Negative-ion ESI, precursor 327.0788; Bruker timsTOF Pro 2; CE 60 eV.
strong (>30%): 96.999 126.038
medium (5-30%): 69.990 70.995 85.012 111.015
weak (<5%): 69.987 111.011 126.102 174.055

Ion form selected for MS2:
[M-H]-
So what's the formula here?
C15H15F3N2OS
What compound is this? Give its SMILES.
CCc1csc(CC(=O)Nc2ccc(C)c(C(F)(F)F)c2)n1
